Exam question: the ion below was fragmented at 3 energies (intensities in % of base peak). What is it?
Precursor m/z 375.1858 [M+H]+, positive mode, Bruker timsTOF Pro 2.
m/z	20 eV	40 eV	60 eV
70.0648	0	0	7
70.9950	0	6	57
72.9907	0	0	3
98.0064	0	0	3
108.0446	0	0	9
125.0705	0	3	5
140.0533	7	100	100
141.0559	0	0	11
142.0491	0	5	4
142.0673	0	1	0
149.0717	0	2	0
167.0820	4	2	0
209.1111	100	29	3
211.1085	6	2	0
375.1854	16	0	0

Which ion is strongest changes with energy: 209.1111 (C11H17N2S+) at the low end, 140.0533 (C7H10NS+) at the high end.
Formula: C19H26N4O2S
Smiles: CC(=O)NCc1cc(OC2CCN(Cc3csc(C(C)C)n3)C2)ccn1
Name: N-({4-[(1-{[2-(propan-2-yl)-1,3-thiazol-4-yl]methyl}pyrrolidin-3-yl)oxy]pyridin-2-yl}methyl)acetamide
